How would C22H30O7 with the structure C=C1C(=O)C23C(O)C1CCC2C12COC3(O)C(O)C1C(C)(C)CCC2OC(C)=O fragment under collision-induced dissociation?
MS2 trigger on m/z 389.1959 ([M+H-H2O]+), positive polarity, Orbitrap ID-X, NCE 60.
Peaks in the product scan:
[79.0538,50] [C6H7+]
[81.0694,32] [C6H9+]
[91.0538,48] [C7H7+]
[93.0694,32] [C7H9+]
[95.0851,39] [C7H11+]
[103.0538,37] [C8H7+]
[105.0694,100] [C8H9+]
[119.0851,36] [C9H11+]
[129.0694,31] [C10H9+]
[133.0643,80] [C9H9O+]
[141.0694,32]
[143.0850,33] [C11H11+]
[155.0851,36]
[167.0852,38]
[181.1008,33]
[197.0956,39]
